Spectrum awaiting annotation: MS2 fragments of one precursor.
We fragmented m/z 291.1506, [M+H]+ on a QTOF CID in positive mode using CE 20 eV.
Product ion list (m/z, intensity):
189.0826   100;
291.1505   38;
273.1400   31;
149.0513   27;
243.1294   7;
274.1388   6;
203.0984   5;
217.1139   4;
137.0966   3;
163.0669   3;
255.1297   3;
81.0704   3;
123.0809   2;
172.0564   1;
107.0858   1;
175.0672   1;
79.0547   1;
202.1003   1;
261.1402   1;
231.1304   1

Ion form [M+H]+; neutral M computed as 291.1506 - 1.0073 = 290.1433.
Accurate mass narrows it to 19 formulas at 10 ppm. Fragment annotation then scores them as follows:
C8H21ClF2N6O -0.1 ppm, 16%
C7H21F2N6O2P +0.5 ppm, 81%
C16H19FN2O2 +0.9 ppm, 94%
C9H16F2N8O +6.2 ppm, 58%
C11H22N4O3S +7.1 ppm, 56%
Fragment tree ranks C16H19FN2O2 first (+0.9 ppm, RDBE 8).
With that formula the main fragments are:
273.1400 C16H18FN2O+, loss of water (H2O)
255.1297 C16H16FN2+, loss of two waters (H4O2)
243.1294 C15H16FN2+, loss of CH4O2
217.1139 C13H14FN2+, loss of C3H6O2
203.0984 C12H12FN2+, loss of C4H8O2
189.0826 C11H10FN2+, loss of C5H10O2
163.0669 C9H8FN2+, loss of C7H12O2
149.0513 C8H6FN2+, loss of C8H14O2
137.0966 C9H13O+, loss of C7H7FN2O
Substructure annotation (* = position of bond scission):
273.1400 *C1CCOCC1C1CCCN1c1cccc(F)c1C#N
217.1139 *CC(*)C1CCCN1c1cccc(F)c1C#N
203.0984 *C(*)C1CCCN1c1cccc(F)c1C#N
189.0826 *C1CCCN1c1cccc(F)c1C#N
Candidate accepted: N#Cc1c(F)cccc1N1CCCC1C1COCCC1O, C16H19FN2O2.
